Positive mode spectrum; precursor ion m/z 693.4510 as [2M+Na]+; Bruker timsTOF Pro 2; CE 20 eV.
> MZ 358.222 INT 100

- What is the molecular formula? C17H29N5O2
- What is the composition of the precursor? C34H58N10NaO4+
